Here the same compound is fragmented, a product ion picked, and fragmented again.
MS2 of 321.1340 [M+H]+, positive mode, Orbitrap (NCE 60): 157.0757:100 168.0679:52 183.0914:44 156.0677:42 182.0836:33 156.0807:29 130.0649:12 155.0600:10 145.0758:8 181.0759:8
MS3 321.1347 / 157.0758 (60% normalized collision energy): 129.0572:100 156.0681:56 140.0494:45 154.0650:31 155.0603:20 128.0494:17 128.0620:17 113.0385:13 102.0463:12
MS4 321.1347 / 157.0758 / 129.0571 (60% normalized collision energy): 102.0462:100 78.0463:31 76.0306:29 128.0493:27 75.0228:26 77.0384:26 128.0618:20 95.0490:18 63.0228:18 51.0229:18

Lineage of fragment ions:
C18H17N4O2+, minus C8H8N2O2 gives C10H9N2+, minus CH2N gives C9H7N+
FORMULA: C18H16N4O2
SMILES: NC(=O)c1cc(OC2CN(c3ccnc4ccccc34)C2)ccn1
